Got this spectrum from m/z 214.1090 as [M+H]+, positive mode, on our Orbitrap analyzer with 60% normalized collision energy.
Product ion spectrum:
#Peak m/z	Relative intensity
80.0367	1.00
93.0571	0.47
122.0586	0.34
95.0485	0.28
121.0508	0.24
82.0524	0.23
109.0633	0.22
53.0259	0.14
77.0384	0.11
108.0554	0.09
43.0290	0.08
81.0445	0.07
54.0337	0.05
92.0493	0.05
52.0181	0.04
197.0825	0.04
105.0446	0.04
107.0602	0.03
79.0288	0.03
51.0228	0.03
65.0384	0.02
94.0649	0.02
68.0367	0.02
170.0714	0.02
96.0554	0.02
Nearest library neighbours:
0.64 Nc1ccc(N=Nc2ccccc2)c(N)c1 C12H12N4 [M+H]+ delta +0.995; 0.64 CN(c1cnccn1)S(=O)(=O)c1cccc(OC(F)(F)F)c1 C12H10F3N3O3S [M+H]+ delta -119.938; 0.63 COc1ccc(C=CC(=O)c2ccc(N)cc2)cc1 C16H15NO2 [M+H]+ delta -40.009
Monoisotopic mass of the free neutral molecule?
213.1014
Formulas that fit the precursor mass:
C11H11N5 (+1.3 ppm), C7H16FNO5 (+2.2 ppm), C8H12FN5O (-4.1 ppm)
Formula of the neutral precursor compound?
C11H11N5
Resolved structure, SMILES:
Nc1ccc(N=Nc2ccccc2)c(N)n1
Which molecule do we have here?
phenazopyridine
